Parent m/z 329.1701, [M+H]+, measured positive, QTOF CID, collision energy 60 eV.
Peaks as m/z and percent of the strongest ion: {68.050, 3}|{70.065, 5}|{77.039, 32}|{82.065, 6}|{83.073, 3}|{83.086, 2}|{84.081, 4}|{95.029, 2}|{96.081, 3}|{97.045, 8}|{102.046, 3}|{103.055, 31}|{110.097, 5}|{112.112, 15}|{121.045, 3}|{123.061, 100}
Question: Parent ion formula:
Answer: C16H26FN2O2S+
Question: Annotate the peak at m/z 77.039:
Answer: C6H5+
Question: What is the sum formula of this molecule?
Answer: C16H25FN2O2S
Question: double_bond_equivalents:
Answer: 5
Question: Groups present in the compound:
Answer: secondary amine, sulfonamide, benzene ring, piperidine, aryl fluoride
Question: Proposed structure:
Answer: C1C(CC)C(NCc2cc(C)ccc2F)CCN1S(C)(=O)=O
